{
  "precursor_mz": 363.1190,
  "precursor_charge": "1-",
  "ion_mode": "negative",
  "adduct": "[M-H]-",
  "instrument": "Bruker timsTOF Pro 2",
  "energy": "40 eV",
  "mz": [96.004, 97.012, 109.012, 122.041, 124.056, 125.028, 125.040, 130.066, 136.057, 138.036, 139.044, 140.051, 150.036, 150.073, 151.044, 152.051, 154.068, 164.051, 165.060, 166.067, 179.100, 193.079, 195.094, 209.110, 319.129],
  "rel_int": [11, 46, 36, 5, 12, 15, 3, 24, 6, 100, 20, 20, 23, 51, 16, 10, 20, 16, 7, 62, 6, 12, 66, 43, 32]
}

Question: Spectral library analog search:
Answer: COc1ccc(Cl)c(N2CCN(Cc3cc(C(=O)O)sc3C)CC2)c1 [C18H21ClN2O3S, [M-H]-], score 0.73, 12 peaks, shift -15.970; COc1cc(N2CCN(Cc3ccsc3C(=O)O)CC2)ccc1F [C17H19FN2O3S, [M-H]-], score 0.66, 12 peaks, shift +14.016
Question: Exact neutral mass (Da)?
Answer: 364.1257
Question: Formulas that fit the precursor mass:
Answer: C18H19ClF2N4 (-1.0 ppm), C18H21FN2O3S (+1.6 ppm), C17H23ClF2O4 (+2.7 ppm), C10H18ClFN10O2 (-6.6 ppm), C16H21ClN6S (+7.1 ppm); 113 CHNOPSFCl formulas within 10 ppm
Question: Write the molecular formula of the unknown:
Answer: C18H21FN2O3S
Question: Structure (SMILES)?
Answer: COc1cc(N2CCN(Cc3cc(C(=O)O)sc3C)CC2)ccc1F
Question: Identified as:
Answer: 4-{[4-(4-fluoro-3-methoxyphenyl)piperazin-1-yl]methyl}-5-methylthiophene-2-carboxylic acid
